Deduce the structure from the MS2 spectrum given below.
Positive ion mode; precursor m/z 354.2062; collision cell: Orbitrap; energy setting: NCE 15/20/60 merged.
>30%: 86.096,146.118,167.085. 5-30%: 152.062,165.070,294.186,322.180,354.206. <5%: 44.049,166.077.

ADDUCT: [M+H]+
FORMULA: C22H27NO3
SMILES: COC(=O)C(CC(C)C)NC(=O)CC(c1ccccc1)c1ccccc1
